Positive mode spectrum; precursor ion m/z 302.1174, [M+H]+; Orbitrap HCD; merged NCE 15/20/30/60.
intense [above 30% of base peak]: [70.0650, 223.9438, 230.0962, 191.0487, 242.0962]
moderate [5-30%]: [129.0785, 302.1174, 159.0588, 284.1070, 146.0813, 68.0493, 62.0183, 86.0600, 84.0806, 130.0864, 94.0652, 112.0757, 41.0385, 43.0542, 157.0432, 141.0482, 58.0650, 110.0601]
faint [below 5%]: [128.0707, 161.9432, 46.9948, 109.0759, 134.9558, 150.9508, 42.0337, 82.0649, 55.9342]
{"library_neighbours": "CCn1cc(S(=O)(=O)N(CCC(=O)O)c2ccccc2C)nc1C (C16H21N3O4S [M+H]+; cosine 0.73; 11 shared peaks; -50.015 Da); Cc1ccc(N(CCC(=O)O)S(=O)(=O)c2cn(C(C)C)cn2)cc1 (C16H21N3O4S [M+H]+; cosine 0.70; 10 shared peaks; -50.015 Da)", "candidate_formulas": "C12H17ClFN5O (-1.5 ppm), C12H19N3O4S (+1.6 ppm), C7H14F3N7O3 (-3.0 ppm), C14H21Cl2N3 (-3.8 ppm), C8H18F2N5O3P (-4.7 ppm); 23 CHNOPSFCl formulas within 5 ppm", "formula": "C12H19N3O4S", "fragments": "284.1070 C12H18N3O3S+, 242.0962 C10H16N3O2S+, 230.0962 C9H16N3O2S+, 129.0785 C6H11NO2+, 86.0600 C4H8NO+, 84.0806 C5H10N+, 70.0650 C4H8N+, 68.0493 C4H6N+", "smiles": "CC(C)c1ncc(S(=O)(=O)N(CCC(=O)O)C2CC2)[nH]1"}
